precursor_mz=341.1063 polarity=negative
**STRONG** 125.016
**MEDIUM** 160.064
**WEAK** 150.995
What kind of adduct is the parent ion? [M-H]-. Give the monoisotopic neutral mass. 342.1135. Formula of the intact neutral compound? C19H19ClN2O2. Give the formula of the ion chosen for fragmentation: C19H18ClN2O2-. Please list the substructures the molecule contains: amide, lactam, benzene ring, aryl chloride. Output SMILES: CCN1C(=O)CCc2cc(NC(=O)Cc3ccccc3Cl)ccc21. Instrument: Orbitrap ID-X. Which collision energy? 60% (normalized).
